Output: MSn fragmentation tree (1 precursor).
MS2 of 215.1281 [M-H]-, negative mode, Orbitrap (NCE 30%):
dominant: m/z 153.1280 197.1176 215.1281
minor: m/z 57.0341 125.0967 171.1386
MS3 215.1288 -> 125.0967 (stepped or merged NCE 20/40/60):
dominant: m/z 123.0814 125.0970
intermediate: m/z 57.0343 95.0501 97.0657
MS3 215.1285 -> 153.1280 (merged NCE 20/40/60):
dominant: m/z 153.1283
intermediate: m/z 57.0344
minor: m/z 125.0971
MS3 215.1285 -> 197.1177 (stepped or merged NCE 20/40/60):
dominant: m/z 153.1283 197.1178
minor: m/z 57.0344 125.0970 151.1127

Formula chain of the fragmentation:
C11H19O4- -(C3H6O3)-> C8H13O-
C11H19O4- -(CH2O3)-> C10H17O-
C11H19O4- -(H2O)-> C11H17O3-
formula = C11H20O4
class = Lipids and lipid-like molecules > Fatty Acyls > Fatty acids and conjugates
smiles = O=C(O)CCCCCCCCCC(=O)O
name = Undecanedioic acid
